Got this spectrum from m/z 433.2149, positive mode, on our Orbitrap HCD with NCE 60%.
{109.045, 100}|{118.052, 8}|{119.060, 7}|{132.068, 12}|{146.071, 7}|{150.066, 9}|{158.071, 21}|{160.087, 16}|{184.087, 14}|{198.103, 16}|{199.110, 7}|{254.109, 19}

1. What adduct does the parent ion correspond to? [M+H]+
2. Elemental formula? C24H25FN6O
3. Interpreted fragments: 254.109 C15H13FN3+; 198.103 C12H12N3+; 184.087 C11H10N3+; 160.087 C9H10N3+; 158.071 C9H8N3+; 150.066 C7H8N3O+; 146.071 C8H8N3+; 109.045 C7H6F+
4. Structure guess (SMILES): CN(c1nccc(=O)[nH]1)C1CCN(c2nc3ccccc3n2Cc2ccc(F)cc2)CC1
5. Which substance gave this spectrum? Mizolastine
